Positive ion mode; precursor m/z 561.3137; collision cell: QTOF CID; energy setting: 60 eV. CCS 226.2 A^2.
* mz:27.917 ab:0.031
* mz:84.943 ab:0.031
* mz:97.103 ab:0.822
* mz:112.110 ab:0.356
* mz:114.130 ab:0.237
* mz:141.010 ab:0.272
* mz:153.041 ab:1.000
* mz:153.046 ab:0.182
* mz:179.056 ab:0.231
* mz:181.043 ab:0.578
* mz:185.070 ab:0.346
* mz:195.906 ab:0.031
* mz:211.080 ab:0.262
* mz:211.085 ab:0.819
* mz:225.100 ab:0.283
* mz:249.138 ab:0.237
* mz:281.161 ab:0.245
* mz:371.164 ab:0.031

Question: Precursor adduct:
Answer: [2M+H]+
Question: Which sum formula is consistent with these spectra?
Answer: C13H20N4O3
Question: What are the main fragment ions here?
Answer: 225.100 C9H13N4O3+, 153.041 C5H5N4O2+, 97.103 C7H13+
Question: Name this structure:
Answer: methyl 1-[2-(2,6-dimethylpiperidin-1-yl)-2-oxoethyl]-1H-1,2,3-triazole-4-carboxylate
Question: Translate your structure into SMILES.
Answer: COC(=O)c1cn(CC(=O)N2C(C)CCCC2C)nn1
